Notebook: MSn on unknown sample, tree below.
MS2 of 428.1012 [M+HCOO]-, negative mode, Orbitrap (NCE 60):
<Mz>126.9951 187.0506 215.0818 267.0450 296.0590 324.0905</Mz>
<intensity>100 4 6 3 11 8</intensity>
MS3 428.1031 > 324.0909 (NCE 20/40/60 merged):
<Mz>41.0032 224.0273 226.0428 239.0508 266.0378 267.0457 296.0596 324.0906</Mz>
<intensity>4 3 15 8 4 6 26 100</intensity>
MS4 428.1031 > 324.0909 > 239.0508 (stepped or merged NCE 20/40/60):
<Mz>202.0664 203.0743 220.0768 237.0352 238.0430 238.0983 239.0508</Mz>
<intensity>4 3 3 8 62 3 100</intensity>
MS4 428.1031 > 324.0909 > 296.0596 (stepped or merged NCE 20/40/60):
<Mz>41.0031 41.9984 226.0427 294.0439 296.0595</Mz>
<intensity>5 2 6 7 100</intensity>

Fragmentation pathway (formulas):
C21H19ClN3O5- -(C3H4O4)-> C18H15ClN3O- -(C2H4)-> C16H11ClN3O-
{"formula": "C20H18ClN3O3", "smiles": "CCOc1ccc(-c2cccc(NC(=O)COc3ccc(Cl)cc3)c2)nn1"}
